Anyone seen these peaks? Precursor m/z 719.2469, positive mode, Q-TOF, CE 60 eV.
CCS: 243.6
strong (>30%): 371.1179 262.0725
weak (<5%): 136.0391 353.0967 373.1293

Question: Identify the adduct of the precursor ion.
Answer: [2M+Na]+
Question: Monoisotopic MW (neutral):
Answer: 348.1285
Question: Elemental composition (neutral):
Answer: C18H18F2N2O3
Question: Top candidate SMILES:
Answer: CCC(=O)NCC(=O)Nc1ccc(OCc2cccc(F)c2)c(F)c1
